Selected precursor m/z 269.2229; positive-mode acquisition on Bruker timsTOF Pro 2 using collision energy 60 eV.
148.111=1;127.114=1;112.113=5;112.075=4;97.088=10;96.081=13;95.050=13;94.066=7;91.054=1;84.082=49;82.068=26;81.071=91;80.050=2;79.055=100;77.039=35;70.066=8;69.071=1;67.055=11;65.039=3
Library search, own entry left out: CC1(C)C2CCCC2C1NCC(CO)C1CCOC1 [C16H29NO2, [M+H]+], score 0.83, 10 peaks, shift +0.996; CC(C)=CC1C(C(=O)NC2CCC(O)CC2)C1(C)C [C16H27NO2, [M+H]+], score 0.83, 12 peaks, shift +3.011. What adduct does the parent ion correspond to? [M+H]+. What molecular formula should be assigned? C15H28N2O2. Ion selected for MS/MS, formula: C15H29N2O2+. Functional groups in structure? amide; primary amine. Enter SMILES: CCOC1CC(N(C)C(=O)C2CCCC2N)C1(C)C.
